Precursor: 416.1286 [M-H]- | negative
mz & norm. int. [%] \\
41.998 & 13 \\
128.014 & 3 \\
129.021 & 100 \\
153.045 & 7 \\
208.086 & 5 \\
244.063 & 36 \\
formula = C23H20ClN5O
precursor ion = C23H19ClN5O-
fragments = 128.014 C8H2NO-, 41.998 CNO-
smiles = Cc1nn(Cc2cccc(C(=O)NN=Cc3cccc4cccnc34)c2)c(C)c1Cl
instrument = Orbitrap ID-X
collision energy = NCE 45
